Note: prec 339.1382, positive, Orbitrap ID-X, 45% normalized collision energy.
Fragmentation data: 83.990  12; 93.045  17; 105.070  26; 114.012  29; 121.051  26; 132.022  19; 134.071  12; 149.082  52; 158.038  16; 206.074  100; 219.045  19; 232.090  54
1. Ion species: [M+H]+
2. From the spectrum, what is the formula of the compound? C17H18N6S
3. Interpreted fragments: 219.045 C8H7N6S+, 105.070 C8H9+, 93.045 C5H5N2+
4. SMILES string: CCn1nc(C)cc1-c1nn2c(Cc3ccccc3C)nnc2s1
